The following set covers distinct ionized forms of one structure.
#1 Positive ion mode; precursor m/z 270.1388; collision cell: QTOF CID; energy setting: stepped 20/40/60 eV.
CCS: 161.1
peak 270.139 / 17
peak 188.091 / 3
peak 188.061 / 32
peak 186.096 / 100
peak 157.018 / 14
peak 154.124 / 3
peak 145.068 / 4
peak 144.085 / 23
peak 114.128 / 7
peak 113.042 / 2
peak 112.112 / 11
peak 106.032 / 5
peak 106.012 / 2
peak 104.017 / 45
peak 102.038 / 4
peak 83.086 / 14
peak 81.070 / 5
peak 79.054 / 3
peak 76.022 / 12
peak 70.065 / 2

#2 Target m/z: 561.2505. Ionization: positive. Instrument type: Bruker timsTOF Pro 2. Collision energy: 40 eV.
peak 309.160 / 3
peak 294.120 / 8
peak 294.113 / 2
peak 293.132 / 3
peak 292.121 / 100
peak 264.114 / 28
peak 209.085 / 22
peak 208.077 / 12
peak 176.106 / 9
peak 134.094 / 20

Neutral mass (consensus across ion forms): 269.1315 from 270.1388 as [M+H]+; 269.1306 from 561.2505 as [2M+Na]+
Q: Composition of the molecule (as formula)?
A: C11H19N5OS
Q: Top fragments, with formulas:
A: from the [M+H]+ precursor, 188.061 C5H10N5OS+, 186.096 C9H16NOS+, 157.018 C4H5N4OS+, 144.085 C7H14NS+, 104.017 C3H6NOS+
Q: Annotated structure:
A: CN(C(=O)CSc1nnnn1C)C1CCCCC1
